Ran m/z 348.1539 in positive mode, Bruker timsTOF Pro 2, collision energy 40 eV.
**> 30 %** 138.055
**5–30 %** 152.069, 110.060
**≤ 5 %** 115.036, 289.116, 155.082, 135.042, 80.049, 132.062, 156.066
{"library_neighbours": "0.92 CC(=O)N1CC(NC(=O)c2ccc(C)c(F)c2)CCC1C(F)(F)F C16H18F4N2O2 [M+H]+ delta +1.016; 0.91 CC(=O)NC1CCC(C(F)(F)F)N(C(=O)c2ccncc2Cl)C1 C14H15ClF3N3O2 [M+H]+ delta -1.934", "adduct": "[M+H]+", "candidate_formulas": "C12H22ClN7O3 (-1.8 ppm), C10H26N3O8P (+2.5 ppm), C15H20F3N3O3 (+2.7 ppm); 62 CHNOPSFCl formulas within 10 ppm", "formula": "C15H20F3N3O3", "precursor_ion": "C15H21F3N3O3+", "fragments": "152.069 C6H9F3N+; 138.055 C7H8NO2+; 115.036 C6H5F2+; 110.060 C6H8NO+", "smiles": "O=C(c1coc(CCC)n1)N1CC(NC(C)=O)CCC1C(F)(F)F"}
